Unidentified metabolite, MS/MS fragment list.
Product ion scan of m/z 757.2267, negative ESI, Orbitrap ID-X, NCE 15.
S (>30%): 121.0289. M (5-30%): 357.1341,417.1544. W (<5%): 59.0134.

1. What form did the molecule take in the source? [M+Cl]-
2. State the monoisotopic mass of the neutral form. 722.2575
3. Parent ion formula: C38H42ClO14-
4. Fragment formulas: 121.0289 C7H5O2-, 59.0134 C2H3O2-
5. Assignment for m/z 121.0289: C7H5O2-
6. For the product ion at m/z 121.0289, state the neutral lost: C31H37ClO12
7. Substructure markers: 59.0134 = acetate or sugar cross-ring ion
8. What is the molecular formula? C38H42O14
9. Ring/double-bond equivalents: 18
10. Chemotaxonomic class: Organic acids and derivatives > Carboxylic acids and derivatives
11. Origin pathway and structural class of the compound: Terpenoids / Diterpenoids
12. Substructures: ester, ketone, alcohol, benzene ring, epoxide
13. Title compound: Kansuinine B
14. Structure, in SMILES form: C=C1C(OC(=O)c2ccccc2)C(O)C(=O)C(C)(C)C2OC2C(C)C(=O)C2(OC(C)=O)C(C1OC(=O)c1ccccc1)C(OC(C)=O)C(C)(O)C2O
